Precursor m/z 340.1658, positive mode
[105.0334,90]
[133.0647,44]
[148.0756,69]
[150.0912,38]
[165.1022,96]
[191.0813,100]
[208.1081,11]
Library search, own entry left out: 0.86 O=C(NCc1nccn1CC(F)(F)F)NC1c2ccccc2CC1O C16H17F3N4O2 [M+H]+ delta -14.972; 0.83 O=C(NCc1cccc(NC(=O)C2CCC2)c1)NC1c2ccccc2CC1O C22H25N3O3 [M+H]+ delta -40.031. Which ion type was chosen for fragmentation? [M+H]+. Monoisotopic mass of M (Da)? 339.1583. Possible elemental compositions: C19H21N3O3 (+0.7 ppm), C17H23F2N3S (+1.3 ppm), C12H21N9OS (-1.3 ppm); 23 CHNOPSFCl formulas within 5 ppm. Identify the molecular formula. C19H21N3O3. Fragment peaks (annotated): 208.1081 C10H14N3O2+, 191.0813 C10H11N2O2+, 165.1022 C9H13N2O+, 150.0912 C9H12NO+, 148.0756 C9H10NO+, 133.0647 C9H9O+, 105.0334 C7H5O+. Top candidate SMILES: O=C(NCCNC(=O)c1ccccc1)NC1c2ccccc2CC1O. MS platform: Orbitrap ID-X. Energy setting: NCE 20.
